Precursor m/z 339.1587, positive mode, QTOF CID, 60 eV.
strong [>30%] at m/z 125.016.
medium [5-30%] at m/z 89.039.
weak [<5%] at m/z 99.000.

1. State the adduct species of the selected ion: [M+H]+
2. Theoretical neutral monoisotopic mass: 338.1510
3. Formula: C16H23ClN4O2
4. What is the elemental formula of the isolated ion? C16H24ClN4O2+
5. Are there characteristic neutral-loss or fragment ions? 125.016 = chlorobenzyl
6. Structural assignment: NCC(=O)NCC(=O)NC1CCN(Cc2ccc(Cl)cc2)CC1
